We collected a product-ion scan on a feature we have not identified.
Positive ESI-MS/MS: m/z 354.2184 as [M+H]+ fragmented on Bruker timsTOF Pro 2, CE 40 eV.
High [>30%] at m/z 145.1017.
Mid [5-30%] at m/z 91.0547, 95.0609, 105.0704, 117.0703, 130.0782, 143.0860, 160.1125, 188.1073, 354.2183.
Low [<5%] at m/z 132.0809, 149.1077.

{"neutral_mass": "353.2103", "precursor_ion": "C21H28N3O2+", "fragments": "160.1125 C11H14N+; 145.1017 C11H13+; 117.0703 C9H9+", "diagnostic_ions": "91.0547 = benzyl/tropylium", "formula": "C21H27N3O2", "rdbe": "10", "groups": "amide; benzene ring; pyrazole", "smiles": "Cn1cc(C2OCCCC2C(=O)N2Cc3ccccc3C(C)(C)C2)cn1"}
